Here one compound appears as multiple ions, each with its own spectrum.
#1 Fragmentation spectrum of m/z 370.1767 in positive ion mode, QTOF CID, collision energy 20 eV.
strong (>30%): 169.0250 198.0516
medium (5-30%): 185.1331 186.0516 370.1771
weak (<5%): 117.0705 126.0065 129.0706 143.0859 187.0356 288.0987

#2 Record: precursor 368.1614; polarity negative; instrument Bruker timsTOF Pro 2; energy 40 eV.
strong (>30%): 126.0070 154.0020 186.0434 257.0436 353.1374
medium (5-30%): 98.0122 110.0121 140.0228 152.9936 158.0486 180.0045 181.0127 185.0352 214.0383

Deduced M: 369.1694 from 370.1767 as [M+H]+; 369.1687 from 368.1614 as [M-H]-.
Formula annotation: C20H23N3O4
Give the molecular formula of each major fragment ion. from the [M-H]- precursor, 353.1374 C19H19N3O4-; 257.0436 C12H7N3O4-; 154.0020 C5H2N2O4-; 126.0070 C4H2N2O3-; 110.0121 C4H2N2O2-
Library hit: 5-methoxy-6-{1-phenyl-2-azaspiro[3.5]nonane-2-carbonyl}-1,2,3,4-tetrahydropyrimidine-2,4-dione
Resolved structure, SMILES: COc1c(C(=O)N2CC3(CCCCC3)C2c2ccccc2)[nH]c(=O)[nH]c1=O
